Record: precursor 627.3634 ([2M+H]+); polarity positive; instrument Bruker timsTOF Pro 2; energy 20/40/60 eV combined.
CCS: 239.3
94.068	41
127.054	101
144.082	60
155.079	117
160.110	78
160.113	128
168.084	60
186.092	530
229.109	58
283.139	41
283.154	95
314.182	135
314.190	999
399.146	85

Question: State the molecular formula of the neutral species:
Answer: C18H23N3O2
Question: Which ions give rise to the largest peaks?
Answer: 186.092 C12H12NO+, 160.113 C11H14N+, 127.054 C10H7+
Question: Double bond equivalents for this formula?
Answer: 9
Question: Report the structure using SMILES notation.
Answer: O=C1CCC(NC(=O)N2CCC=C(c3ccccc3)C2)CN1C
